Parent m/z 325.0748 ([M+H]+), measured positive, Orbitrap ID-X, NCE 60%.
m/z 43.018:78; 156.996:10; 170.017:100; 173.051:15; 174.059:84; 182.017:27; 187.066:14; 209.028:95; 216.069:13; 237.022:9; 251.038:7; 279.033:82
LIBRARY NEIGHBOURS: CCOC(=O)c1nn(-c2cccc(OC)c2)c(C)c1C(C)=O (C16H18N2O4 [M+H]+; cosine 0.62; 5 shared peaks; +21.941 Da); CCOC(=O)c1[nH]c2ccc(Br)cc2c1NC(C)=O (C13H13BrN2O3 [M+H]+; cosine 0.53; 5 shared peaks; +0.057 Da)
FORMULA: C15H14ClFN2O3
FRAGMENTS: 279.033 C13H9ClFN2O2+; 209.028 C10H7ClFN2+; 174.059 C10H7FN2+
SMILES: CCOC(=O)c1nn(-c2ccc(F)cc2Cl)c(C)c1C(C)=O
